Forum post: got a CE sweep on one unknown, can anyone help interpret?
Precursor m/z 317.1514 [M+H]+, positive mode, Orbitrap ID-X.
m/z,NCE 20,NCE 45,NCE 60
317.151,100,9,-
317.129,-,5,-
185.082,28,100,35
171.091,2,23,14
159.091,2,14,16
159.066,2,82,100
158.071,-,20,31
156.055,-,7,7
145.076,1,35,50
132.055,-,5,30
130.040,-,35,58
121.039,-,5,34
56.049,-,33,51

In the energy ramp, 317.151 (C18H17N6+) starts as the base peak and 159.066 (C8H7N4+) ends as it.
Annotate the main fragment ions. 185.082 C10H9N4+, 171.091 C11H11N2+, 159.091 C10H11N2+, 159.066 C8H7N4+, 158.071 C9H8N3+, 145.076 C9H9N2+, 132.055 C7H6N3+, 130.040 C7H4N3+
Molecular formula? C18H16N6
Structure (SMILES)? Cc1nc2ccccc2n1C1CN(c2ncnc3ncccc23)C1
